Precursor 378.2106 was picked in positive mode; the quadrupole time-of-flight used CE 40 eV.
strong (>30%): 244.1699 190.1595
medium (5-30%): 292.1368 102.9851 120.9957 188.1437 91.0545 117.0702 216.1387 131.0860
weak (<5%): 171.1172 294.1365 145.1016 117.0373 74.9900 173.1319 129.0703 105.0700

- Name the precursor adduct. [M+H]+
- Best-fit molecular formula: C21H31NO3S
- Structure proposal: O=C(CCS(=O)(=O)C1CCCC1)N1CCC(CCc2ccccc2)CC1
